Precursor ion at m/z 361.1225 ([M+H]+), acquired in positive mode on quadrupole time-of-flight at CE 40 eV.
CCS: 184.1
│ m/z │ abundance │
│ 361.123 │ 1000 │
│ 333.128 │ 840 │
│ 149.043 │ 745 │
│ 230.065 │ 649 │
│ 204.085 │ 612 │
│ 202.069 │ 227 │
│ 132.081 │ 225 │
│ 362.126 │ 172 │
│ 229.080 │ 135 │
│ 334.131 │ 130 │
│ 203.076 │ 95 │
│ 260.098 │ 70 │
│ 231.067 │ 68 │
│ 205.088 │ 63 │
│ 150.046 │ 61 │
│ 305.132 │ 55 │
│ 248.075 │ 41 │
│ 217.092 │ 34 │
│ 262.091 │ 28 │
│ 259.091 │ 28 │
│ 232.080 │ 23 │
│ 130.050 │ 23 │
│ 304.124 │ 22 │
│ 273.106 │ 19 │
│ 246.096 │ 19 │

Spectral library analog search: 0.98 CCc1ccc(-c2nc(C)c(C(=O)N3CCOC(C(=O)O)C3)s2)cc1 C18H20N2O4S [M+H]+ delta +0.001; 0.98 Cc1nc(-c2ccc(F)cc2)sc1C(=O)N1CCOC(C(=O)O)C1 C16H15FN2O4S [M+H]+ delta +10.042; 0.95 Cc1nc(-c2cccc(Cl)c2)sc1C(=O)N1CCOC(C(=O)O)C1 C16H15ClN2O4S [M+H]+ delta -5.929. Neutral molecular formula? C18H20N2O4S. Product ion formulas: 333.128 C17H21N2O3S+; 230.065 C13H12NOS+; 229.080 C13H13N2S+; 204.085 C12H14NS+; 202.069 C12H12NS+. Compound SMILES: c1cc(-c2nc(C)c(C(=O)N3CCOC(C(=O)O)C3)s2)c(C)cc1C.
